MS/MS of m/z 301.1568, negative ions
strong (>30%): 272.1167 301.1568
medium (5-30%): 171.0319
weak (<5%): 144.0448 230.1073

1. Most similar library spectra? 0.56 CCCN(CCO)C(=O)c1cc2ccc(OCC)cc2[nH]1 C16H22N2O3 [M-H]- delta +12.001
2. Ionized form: [M-H]-
3. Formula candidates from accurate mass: C17H22N2O3 (+3.4 ppm), C11H23N6O2P (+6.8 ppm), C12H20F2N6O (-8.6 ppm), C17H25ClF2 (+9.2 ppm); 23 CHNOPSFCl formulas within 10 ppm
4. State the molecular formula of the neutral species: C17H22N2O3
5. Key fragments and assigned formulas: 272.1167 C15H16N2O3-, 171.0319 C10H5NO2-
6. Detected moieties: amide; benzene ring; indole; morpholine
7. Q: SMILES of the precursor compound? C1CN(C(=O)Cc2c[nH]c3cccc(OCC)c23)CC(C)O1
8. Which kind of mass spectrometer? Bruker timsTOF Pro 2
9. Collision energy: 20 eV
10. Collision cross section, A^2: 168.5
